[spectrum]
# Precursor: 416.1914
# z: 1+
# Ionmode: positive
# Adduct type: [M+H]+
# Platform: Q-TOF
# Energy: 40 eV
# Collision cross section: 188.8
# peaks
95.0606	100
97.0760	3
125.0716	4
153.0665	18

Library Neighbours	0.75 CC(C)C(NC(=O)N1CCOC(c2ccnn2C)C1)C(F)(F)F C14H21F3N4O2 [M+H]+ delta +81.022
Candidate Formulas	C18H24F3N5O3 (+2.4 ppm), C16H26F5N5S (+2.9 ppm), C21H29N5S2 (-5.6 ppm), C24H22FN5O (+7.9 ppm), C20H27F2NO6 (+8.4 ppm); 104 CHNOPSFCl formulas within 10 ppm
Formula	C18H24F3N5O3
Fragments	95.0606 C5H7N2+
Groups	amide; morpholine; imidazole; pyrazole; trifluoromethyl
Smiles	Cc1nn(CC(F)(F)F)c(C)c1C1COCCN1C(=O)COCc1nccn1C
